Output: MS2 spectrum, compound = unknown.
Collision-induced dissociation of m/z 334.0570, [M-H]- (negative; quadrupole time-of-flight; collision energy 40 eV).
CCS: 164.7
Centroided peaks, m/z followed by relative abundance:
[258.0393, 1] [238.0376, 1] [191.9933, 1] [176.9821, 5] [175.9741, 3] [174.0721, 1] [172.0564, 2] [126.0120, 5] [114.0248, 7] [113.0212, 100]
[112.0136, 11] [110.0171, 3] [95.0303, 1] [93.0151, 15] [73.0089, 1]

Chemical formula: C13H15F2NO5S. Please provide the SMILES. c1ccc(S(=O)(=O)N2CCCC2(COC)C(=O)O)c(F)c1F. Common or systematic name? 1-(2,3-difluorobenzenesulfonyl)-2-(methoxymethyl)pyrrolidine-2-carboxylic acid.
